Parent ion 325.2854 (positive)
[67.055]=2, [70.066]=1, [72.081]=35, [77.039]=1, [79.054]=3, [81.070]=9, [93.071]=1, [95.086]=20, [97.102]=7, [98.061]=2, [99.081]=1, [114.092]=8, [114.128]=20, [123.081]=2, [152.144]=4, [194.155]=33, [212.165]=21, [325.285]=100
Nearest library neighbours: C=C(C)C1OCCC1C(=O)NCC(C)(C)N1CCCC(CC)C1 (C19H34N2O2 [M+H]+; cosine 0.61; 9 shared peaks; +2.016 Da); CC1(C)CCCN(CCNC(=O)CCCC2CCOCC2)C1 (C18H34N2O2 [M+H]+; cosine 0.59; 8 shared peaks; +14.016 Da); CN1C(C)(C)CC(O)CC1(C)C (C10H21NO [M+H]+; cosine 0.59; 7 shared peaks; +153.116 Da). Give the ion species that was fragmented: [M+H]+. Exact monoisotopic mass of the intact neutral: 324.2777. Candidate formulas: C19H36N2O2 (+1.4 ppm), C12H33FN8O (+6.1 ppm), C17H35F3N2 (+8.9 ppm), C15H32N8 (+9.7 ppm), C14H34F2N6 (-9.8 ppm). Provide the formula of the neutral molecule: C19H36N2O2. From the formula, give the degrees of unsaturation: 3. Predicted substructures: amide; alcohol; tertiary amine; piperidine. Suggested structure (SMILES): CC1CC(C)CN(C(C)(C)CNC(=O)CC2(O)CCCCC2)C1. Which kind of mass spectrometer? Bruker timsTOF Pro 2. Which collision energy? 20/40/60 eV combined. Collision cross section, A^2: 184.2.
